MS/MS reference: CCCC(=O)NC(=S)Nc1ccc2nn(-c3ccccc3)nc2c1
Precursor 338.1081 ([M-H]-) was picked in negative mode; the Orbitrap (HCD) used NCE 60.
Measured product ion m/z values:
(41.9980,434)  (57.9750,215)  (86.0604,1000)  (209.0820,128)  (234.0770,160)
